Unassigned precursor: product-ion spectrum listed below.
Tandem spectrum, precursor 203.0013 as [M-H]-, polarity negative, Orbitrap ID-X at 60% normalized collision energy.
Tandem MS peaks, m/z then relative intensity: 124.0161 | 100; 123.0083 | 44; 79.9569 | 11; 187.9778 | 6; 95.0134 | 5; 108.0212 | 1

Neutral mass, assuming [M-H]-: 203.0013 + 1.0073 = 204.0086 Da.
Candidate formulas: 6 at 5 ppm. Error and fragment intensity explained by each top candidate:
C9H5N2O2P -1.4 ppm, 7%
C5H10F2O2S2 -2.2 ppm, 90%
C7H8O5S -3.3 ppm, 100%
C7H8O5S explains m/z 79.9569 as O3S-, a fragment for which C5H10F2O2S2 has no subformula.
On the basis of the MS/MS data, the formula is C7H8O5S (-3.3 ppm; 4 rings and double bonds).
Which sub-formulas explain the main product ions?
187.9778 C6H4O5S-, loss of a methyl radical (CH3)
79.9569 O3S-, loss of C7H7O2; SO3 radical anion
Explained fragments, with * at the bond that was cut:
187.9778 *Oc1cc(S(=O)(=O)O)ccc1O
79.9569 *S(=O)(=O)O
Here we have 4-hydroxy-3-methoxybenzenesulfonic acid, C7H8O5S, whose SMILES is Oc1ccc(S(=O)(=O)O)cc1OC.
Which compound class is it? Benzenoids > Phenols > Methoxyphenols
